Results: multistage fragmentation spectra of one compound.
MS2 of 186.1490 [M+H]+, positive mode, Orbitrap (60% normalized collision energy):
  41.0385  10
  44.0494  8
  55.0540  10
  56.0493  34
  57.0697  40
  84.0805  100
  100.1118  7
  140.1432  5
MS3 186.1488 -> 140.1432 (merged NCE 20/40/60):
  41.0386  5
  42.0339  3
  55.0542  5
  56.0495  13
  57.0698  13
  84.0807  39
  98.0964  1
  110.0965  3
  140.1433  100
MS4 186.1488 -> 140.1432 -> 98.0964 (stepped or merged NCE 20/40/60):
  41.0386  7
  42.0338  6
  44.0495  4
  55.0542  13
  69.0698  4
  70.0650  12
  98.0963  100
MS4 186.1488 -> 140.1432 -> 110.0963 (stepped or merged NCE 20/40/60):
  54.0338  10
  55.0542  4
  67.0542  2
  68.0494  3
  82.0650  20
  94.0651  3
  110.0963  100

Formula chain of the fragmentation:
C10H20NO2+ -(CH2O2)-> C9H18N+ -(C3H6)-> C6H12N+
C10H20NO2+ -(CH2O2)-> C9H18N+ -(C2H6)-> C7H12N+
Q: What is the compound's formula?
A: C10H19NO2
Q: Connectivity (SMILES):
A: C1CCN(CC(C)C)CC1C(=O)O
Q: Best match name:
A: 1-isobutylpiperidine-3-carboxylic acid
